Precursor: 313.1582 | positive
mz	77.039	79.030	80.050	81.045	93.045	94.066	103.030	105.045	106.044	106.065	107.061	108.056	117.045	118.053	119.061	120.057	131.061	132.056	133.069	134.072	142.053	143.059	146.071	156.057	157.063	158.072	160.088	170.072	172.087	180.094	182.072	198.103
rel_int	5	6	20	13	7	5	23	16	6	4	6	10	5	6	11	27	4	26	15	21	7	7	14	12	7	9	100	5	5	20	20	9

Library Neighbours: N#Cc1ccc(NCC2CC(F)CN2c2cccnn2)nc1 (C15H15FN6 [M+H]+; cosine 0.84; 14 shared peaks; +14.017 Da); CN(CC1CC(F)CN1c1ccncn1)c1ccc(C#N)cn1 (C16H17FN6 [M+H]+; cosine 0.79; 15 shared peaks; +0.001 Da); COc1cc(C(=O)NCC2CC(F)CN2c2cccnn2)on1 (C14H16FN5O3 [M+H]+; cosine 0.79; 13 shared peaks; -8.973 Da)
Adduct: [M+H]+
Candidate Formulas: C13H26FO5P (+2.4 ppm), C16H17FN6 (+3.4 ppm), C17H25ClO3 (+5.4 ppm); 35 CHNOPSFCl formulas within 10 ppm
Formula: C16H17FN6
Precursor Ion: C16H18FN6+
Fragments: 182.072 C11H8N3+; 180.094 C9H11FN3+; 160.088 C9H10N3+; 134.072 C7H8N3+; 132.056 C7H6N3+; 120.057 C6H6N3+; 103.030 C6H3N2+; 80.050 C5H6N+
Groups: nitrile, pyridine, pyrrolidine
Name: 6-({[(2S,4S)-4-fluoro-1-(pyridazin-3-yl)pyrrolidin-2-yl]methyl}(methyl)amino)pyridine-3-carbonitrile
Smiles: CN(CC1CC(F)CN1c1cccnn1)c1ccc(C#N)cn1
Instrument: Bruker timsTOF Pro 2
Collision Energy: 60 eV
Ccs: 171.3
